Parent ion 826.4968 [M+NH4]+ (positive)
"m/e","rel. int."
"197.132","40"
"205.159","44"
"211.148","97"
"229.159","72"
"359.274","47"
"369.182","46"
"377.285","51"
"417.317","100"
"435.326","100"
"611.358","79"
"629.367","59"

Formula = C43H68O14
Fragments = 629.367 C36H53O9+, 611.358 C36H51O8+, 435.326 C30H43O2+, 229.159 C16H21O+, 211.148 C16H19+, 205.159 C14H21O+, 197.132 C15H17+
Class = Terpene glycosides
Np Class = Terpenoids > Triterpenoids > Oleanane triterpenoids
Smiles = OC1CC2(C)C(=CCC3C4(C)CCC(OC5OC(C(=O)O)C(O)C(O)C5O)C(C)(CO)C4CCC32C)C2CC(C)(C)C(OC(=O)C(C)CC)C(O)C12COC(C)=O
Name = Gymnemic acid II
Main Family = Apocynaceae
Instrument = Orbitrap ID-X
Collision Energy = 20% (normalized)
